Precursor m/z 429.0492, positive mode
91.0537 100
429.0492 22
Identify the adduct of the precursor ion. [M+H]+. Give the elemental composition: C21H17ClN2O2S2. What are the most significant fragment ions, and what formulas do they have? 91.0537 C7H7+. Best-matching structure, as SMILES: O=C(CSc1nc2c(c(=O)n1Cc1ccccc1)SCC2)c1ccc(Cl)cc1. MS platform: Orbitrap ID-X. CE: NCE 20%.
